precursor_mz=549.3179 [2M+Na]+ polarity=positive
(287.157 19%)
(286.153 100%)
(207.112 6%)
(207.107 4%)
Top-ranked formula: C14H21N3O2. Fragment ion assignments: 286.153 C14H21N3NaO2+, 207.112 C11H15N2O2+. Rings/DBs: 6. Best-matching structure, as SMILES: O=C1CCCCN1C(C)CC(=O)NCc1ccc[nH]1. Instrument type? Bruker timsTOF Pro 2. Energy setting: 20/40/60 eV combined. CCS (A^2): 223.9.
